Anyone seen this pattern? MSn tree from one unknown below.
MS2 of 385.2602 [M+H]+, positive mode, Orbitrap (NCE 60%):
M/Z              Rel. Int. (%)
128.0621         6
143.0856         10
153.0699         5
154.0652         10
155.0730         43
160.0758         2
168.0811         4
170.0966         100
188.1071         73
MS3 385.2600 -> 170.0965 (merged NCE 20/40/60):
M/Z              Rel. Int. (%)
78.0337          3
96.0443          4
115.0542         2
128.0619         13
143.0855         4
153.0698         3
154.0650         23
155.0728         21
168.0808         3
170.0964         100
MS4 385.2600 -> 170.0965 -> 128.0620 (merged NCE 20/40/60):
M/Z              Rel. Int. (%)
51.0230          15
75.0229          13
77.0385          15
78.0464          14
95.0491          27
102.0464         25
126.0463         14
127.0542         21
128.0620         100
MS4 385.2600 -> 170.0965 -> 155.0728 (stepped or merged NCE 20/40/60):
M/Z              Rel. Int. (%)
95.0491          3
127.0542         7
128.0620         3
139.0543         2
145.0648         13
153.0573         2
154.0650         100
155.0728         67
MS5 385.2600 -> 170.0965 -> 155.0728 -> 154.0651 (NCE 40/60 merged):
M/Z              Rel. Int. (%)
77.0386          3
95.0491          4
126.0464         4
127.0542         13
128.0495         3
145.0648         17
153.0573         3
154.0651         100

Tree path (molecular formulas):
C22H33N4O2+ -(C10H21N3O2)-> C12H12N+ -(C2H4N)-> C10H8+
C22H33N4O2+ -(C10H21N3O2)-> C12H12N+ -(CH3)-> C11H9N+ -(H)-> C11H8N+
Q: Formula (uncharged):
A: C22H32N4O2
Q: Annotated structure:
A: CN1CCC(N2CCC(NC(=O)c3cc(C)ccc3N3CCCC3)CC2)C1=O
